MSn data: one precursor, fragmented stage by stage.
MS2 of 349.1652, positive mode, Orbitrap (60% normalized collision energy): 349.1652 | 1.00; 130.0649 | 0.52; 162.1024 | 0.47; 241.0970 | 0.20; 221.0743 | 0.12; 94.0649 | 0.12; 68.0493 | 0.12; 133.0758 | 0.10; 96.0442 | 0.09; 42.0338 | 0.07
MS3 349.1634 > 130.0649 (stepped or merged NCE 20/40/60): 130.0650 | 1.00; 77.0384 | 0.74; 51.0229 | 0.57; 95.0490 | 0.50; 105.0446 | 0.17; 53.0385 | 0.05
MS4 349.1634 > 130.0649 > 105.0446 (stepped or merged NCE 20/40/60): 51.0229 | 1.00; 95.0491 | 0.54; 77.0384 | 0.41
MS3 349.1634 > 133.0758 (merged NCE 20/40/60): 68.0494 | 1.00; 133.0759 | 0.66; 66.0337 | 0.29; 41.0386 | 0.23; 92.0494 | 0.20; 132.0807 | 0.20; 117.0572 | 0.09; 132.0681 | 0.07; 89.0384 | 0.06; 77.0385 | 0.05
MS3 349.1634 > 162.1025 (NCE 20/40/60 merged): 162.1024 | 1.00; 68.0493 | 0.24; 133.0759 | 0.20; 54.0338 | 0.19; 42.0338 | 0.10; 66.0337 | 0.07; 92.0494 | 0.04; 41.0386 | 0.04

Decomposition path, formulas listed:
C20H21N4O2+ -(C11H13N3O2)-> C9H8N+
C20H21N4O2+ -(C12H12N2O2)-> C8H9N2+
C20H21N4O2+ -(C11H9NO2)-> C9H12N3+
ADDUCT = [M+H]+
FORMULA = C20H20N4O2
SMILES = Cc1cc(N2CC3C(=O)N(c4ccccc4)C(=O)C3C2)nc(C2CC2)n1
